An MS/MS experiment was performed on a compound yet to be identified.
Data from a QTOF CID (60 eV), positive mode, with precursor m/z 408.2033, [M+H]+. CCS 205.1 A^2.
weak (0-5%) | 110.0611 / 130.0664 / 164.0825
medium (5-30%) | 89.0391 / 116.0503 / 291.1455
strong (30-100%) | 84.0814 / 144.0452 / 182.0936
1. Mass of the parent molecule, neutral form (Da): 407.1957
2. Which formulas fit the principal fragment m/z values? 291.1455 C14H19N4O3+, 182.0936 C8H12N3O2+, 164.0825 C8H10N3O+, 144.0452 C9H6NO+, 116.0503 C8H6N+, 84.0814 C5H10N+
3. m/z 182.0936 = C8H12N3O2+
4. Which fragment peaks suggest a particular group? 84.0814 = tetrahydropyridinium (piperidine type)
5. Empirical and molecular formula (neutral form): C22H25N5O3
6. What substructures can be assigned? amide; alcohol; benzene ring; indole; piperidine; pyrrolidine
7. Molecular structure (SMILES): O=C(c1cc2ccccc2[nH]1)N1CCCC(n2ncc(N3CCC(O)C3)cc2=O)C1
